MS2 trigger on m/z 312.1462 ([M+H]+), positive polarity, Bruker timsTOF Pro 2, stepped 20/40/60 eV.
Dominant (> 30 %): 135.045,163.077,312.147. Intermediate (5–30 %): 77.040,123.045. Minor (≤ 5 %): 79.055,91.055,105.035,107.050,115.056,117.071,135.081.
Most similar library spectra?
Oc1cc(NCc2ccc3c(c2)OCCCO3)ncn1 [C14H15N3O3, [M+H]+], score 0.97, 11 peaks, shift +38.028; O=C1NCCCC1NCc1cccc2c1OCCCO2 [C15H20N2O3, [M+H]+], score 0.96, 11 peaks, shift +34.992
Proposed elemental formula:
C16H17N5O2
Fragmentation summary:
163.077 C10H11O2+, 135.045 C8H7O2+, 123.045 C7H7O2+, 117.071 C9H9+, 107.050 C7H7O+, 105.035 C7H5O+, 77.040 C6H5+
What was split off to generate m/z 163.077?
C6H7N5
Do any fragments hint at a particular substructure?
107.050 = hydroxybenzyl; 91.055 = benzyl/tropylium; 77.040 = phenyl
What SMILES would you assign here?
Cn1cc2c(NCc3ccc4c(c3)OCCCO4)ncnc2n1
